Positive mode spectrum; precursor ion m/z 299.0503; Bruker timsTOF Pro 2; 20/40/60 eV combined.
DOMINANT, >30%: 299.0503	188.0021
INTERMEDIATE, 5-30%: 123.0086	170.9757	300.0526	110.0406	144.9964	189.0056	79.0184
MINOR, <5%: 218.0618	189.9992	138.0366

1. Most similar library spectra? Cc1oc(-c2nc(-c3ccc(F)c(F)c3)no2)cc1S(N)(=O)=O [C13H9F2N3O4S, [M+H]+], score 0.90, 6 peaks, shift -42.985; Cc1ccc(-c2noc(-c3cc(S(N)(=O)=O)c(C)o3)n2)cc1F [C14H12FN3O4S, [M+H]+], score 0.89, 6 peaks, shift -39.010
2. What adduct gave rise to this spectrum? [M+H]+
3. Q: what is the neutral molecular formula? C12H11FN2O4S
4. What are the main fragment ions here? 188.0021 C6H6NO4S+; 170.9757 C6H3O4S+; 110.0406 C6H5FN+
5. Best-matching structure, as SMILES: c1(S(N)(=O)=O)cc(C(=O)Nc2ccccc2F)oc1C
